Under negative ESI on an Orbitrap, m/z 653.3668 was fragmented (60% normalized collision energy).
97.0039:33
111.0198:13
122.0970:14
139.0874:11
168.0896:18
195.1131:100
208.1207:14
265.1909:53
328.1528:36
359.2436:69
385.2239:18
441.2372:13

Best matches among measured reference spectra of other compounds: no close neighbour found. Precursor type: [M+HCOO]-. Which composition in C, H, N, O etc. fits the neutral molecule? C33H48N6O5. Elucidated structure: CCC(C)C(NC(=O)C(CC1CCCCC1)NC(=O)c1ccno1)C(=O)NCc1cccc(C(=O)N2CCC(CN)CC2)c1.
